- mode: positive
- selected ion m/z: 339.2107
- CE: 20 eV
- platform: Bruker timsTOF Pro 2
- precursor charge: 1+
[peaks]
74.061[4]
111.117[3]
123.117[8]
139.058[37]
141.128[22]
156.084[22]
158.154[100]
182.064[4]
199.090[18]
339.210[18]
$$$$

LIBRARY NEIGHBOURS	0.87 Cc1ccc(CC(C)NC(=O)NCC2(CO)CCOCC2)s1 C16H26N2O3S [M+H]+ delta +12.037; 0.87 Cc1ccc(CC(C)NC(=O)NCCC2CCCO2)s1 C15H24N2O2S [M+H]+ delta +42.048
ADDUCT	[M+H]+
FORMULA	C18H30N2O2S
PRECURSOR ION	C18H31N2O2S+
FRAGMENTS	199.090 C9H15N2OS+; 158.154 C9H20NO+; 156.084 C8H14NS+; 141.128 C9H17O+; 139.058 C8H11S+
GROUPS	urea; thiophene
SMILES	Cc1ccc(CC(C)NC(=O)NC2CCOC(C(C)(C)C)C2)s1
